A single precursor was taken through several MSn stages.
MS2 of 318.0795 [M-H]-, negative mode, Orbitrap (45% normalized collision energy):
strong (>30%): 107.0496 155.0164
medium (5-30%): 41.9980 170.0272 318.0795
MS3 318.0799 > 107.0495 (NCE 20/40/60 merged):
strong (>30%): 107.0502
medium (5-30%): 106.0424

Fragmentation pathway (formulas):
C16H16NO4S- -(C9H9NO3S)-> C7H7O-
Question: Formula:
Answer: C16H17NO4S
Question: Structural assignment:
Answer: Cc1ccc(S(=O)(=O)NC(=O)COc2ccccc2C)cc1
